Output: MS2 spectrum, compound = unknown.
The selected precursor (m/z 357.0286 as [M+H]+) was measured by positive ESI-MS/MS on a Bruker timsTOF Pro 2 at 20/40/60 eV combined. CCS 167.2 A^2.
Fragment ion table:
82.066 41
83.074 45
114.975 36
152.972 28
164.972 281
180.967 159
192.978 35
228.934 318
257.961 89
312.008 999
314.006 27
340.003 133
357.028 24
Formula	C12H12ClF3N2O3S
Groups	amide; sulfonamide; benzene ring; piperidine; aryl fluoride; aryl chloride
Smiles	S(=O)(=O)(c1c(F)cc(F)c(Cl)c1F)N1CCC(C(N)=O)CC1
Name	1-(3-chloro-2,4,6-trifluorobenzenesulfonyl)piperidine-4-carboxamide
